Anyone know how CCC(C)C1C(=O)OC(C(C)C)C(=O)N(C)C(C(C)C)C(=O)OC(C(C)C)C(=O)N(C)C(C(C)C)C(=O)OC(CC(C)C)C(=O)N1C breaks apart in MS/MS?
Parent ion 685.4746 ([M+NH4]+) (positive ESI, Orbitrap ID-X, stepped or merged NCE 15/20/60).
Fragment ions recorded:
|| mz || INTENSITY || Annotation ||
|| 100.1120 || 1.00 ||  ||
|| 210.1491 || 0.52 ||  ||
|| 86.0964 || 0.49 || C5H12N+ ||
|| 668.4482 || 0.29 || C35H62N3O9+ ||
|| 196.1334 || 0.18 ||  ||
|| 228.1598 || 0.16 ||  ||
|| 200.1648 || 0.12 ||  ||
|| 186.1493 || 0.08 ||  ||
|| 214.1441 || 0.07 ||  ||
|| 166.0865 || 0.05 ||  ||
|| 685.4741 || 0.04 ||  ||
|| 69.0698 || 0.03 ||  ||
